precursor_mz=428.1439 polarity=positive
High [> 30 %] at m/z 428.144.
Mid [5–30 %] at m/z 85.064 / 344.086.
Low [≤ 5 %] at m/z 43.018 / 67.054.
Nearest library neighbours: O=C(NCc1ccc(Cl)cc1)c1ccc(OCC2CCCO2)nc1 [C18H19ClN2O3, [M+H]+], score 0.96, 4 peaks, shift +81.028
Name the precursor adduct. [M+H]+
What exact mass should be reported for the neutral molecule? 427.1366
Formula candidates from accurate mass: C22H22FN3O3S (+0.1 ppm), C14H26FN5O5S2 (+1.6 ppm), C20H27FNO4PS (-3.8 ppm), C14H27ClN5O6P (-5.0 ppm); 96 CHNOPSFCl formulas within 5 ppm
Give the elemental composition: C22H22FN3O3S
Main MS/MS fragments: 344.086 C17H15FN3O2S+; 85.064 C5H9O+
Enter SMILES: COc1cccc(C(=O)CSc2nnc(-c3ccc(F)cc3)n2CC2CCCO2)c1
Instrument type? Orbitrap ID-X
Energy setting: NCE 20
